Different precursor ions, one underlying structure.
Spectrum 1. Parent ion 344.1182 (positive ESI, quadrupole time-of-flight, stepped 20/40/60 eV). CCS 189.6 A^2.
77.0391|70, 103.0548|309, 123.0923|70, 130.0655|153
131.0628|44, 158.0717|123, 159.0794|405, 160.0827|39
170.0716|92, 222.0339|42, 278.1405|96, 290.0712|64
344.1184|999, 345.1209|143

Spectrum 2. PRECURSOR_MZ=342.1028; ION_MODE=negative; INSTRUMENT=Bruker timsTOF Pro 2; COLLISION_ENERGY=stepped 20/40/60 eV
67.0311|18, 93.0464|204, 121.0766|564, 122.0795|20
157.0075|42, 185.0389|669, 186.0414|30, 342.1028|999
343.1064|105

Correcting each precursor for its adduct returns 343.1109 from 344.1182 as [M+H]+; 343.1101 from 342.1028 as [M-H]-.
FORMULA: C16H17N5O2S
FRAGMENTS: from the [M-H]- precursor, 185.0389 C7H9N2O2S-, 157.0075 C5H5N2O2S-, 121.0766 C7H9N2-, 93.0464 C5H5N2-
SMILES: O=S(=O)(Nc1cc(-c2ccccc2)n[nH]1)c1cnn(C2CCC2)c1
